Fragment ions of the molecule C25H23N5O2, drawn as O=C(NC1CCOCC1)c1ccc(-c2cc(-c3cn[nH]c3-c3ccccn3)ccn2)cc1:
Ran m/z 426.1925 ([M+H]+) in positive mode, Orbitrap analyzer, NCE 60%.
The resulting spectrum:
ProductMz,Abund,Annotation
43.018,0.08,C2H3O+
55.054,0.34,C4H7+
57.070,0.11,C4H9+
67.054,0.22,C5H7+
168.081,0.11,C12H10N+
192.068,0.10,C13H8N2+
193.076,0.16,C13H9N2+
196.087,0.08,
269.108,0.18,
271.124,0.38,
296.108,0.16,
297.114,0.58,C19H13N4+
299.130,1.00,C19H15N4+
314.129,0.10,C20H16N3O+
325.109,0.75,C20H13N4O+
342.136,0.59,C20H16N5O+
426.194,0.28,C25H24N5O2+
